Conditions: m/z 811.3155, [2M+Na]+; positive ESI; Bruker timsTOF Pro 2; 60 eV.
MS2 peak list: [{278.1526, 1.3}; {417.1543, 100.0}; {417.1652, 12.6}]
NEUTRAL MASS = 394.1641
FORMULA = C21H22N4O4
SMILES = CCc1nnc(C2CC(O)CN2C(=O)c2ccnc(OCc3ccccc3)c2)o1
NAME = (3R,5R)-1-[2-(benzyloxy)pyridine-4-carbonyl]-5-(5-ethyl-1,3,4-oxadiazol-2-yl)pyrrolidin-3-ol
